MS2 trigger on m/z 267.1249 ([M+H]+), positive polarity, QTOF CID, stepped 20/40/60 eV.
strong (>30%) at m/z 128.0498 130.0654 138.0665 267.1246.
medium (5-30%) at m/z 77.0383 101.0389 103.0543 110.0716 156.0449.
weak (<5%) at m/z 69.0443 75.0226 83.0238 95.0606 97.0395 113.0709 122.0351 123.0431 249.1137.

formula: C15H14N4O
precursor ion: C15H15N4O+
fragments: 249.1137 C15H13N4+; 156.0449 C10H6NO+; 138.0665 C6H8N3O+; 130.0654 C9H8N+; 128.0498 C9H6N+; 110.0716 C5H8N3+; 77.0383 C6H5+
name: N-(1,3-dimethyl-1H-pyrazol-5-yl)quinoline-2-carboxamide
smiles: Cc1cc(NC(=O)c2ccc3ccccc3n2)n(C)n1
